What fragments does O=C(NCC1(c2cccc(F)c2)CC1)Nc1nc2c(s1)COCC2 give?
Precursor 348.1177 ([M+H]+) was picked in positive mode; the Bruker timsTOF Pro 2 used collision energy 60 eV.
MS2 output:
big peaks (>30%) | 127.033 [C5H7N2S+]
mid-size peaks (5-30%) | 100.022 [C4H6NS+] 109.045 [C7H6F+] 153.012 [C6H5N2OS+] 157.044 [C6H9N2OS+]
small peaks (<5%) | 68.050 [C4H6N+] 121.045 [C8H6F+]
